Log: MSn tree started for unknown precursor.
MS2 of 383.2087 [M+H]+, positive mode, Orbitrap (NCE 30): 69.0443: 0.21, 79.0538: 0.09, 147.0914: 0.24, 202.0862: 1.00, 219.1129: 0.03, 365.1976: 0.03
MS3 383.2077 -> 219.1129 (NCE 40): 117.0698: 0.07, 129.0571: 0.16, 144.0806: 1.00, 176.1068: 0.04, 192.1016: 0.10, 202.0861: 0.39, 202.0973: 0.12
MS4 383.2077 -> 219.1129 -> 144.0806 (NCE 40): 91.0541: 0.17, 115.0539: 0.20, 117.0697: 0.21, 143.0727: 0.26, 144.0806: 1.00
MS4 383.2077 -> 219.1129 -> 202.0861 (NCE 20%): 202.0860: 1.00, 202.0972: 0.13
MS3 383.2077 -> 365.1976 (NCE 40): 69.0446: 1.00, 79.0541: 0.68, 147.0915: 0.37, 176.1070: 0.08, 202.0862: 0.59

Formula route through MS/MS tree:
C21H27N4O3+ -(C9H12N2O)-> C12H15N2O2+ -(C2H5NO2)-> C10H10N+
C21H27N4O3+ -(C9H12N2O)-> C12H15N2O2+ -(H3N)-> C12H12NO2+
C21H27N4O3+ -(H2O)-> C21H25N4O2+
{"formula": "C21H26N4O3", "smiles": "COCCn1ccc2c(C(=O)NC3CC(Cn4cccn4)CC3O)cccc21"}
